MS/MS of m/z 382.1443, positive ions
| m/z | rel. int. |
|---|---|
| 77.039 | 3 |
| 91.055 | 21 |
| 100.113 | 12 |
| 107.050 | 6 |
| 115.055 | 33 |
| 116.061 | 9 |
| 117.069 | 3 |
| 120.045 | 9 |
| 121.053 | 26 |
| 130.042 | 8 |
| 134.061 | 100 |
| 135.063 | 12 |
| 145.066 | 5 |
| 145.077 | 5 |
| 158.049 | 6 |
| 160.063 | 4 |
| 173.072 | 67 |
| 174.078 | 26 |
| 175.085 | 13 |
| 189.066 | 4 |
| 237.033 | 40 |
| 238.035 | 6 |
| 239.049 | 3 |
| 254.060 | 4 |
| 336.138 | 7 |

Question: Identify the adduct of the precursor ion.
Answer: [M+H]+
Question: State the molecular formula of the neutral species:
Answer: C17H23N3O5S
Question: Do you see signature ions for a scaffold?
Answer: 77.039 = phenyl
Question: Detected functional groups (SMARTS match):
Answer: carboxylic acid; methoxy; sulfonamide; benzene ring; pyrazole
Question: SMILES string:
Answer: CCC(C)CC(NS(=O)(=O)c1cnn(-c2ccccc2OC)c1)C(=O)O
Question: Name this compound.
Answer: 2-[1-(2-methoxyphenyl)-1H-pyrazole-4-sulfonamido]-4-methylhexanoic acid
Question: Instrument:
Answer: Bruker timsTOF Pro 2
Question: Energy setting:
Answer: 40 eV
Question: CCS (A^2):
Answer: 194.5
